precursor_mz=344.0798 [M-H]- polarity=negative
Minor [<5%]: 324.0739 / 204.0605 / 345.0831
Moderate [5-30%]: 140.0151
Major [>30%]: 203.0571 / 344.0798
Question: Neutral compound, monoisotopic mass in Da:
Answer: 345.0873
Question: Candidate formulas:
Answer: C15H12FN5O4 (-0.7 ppm), C10H13ClFN9O2 (+1.7 ppm), C8H18ClFN7O3P (-3.1 ppm), C13H17F2N5S2 (-6.6 ppm); 81 CHNOPSFCl formulas within 10 ppm
Question: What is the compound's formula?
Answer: C15H12FN5O4
Question: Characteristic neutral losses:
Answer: FH (hydrogen fluoride) to 324.0739
Question: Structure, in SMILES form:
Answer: O=C(NCCc1nnc(-c2ccco2)[nH]1)c1ccc([N+](=O)[O-])cc1F
Question: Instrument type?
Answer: Bruker timsTOF Pro 2
Question: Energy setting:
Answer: 20 eV
Question: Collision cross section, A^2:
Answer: 188.8
